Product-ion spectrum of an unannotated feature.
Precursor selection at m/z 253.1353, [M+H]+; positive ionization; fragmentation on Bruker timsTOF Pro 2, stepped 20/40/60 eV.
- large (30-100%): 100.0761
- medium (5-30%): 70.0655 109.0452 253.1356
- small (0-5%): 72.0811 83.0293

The [M+H]+ assignment implies a neutral mass of 253.1353 - 1.0073 = 252.1280 Da.
Mass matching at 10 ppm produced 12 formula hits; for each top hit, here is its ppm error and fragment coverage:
C13H17FN2O2 +2.4 ppm, 100%
C13H20N2OS -6.4 ppm, 100%
C6H14F2N8O +8.6 ppm, 100%
C8H20N4O3S +9.6 ppm, 100%
Tie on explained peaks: C13H17FN2O2 vs C13H20N2OS. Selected C13H17FN2O2 at +2.4 ppm, RDBE 6.
Identify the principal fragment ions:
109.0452 C7H6F+, loss of C6H12N2O2; fluorobenzyl
100.0761 C5H10NO+, loss of C8H8FNO; methylene-morpholinium
70.0655 C4H8N+, loss of C9H10FNO2
Structure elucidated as O=C(CN1CCOCC1)NCc1ccc(F)cc1; its formula is C13H17FN2O2.
